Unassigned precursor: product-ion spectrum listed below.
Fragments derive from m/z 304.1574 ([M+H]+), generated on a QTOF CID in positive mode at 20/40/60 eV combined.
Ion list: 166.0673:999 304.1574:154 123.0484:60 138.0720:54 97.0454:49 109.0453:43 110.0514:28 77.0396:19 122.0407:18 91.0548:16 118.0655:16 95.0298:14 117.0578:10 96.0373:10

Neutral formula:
C15H18FN5O
What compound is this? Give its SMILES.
Cc1nnc(NC(=O)c2ccc(N(C)C)cc2F)n1C1CC1
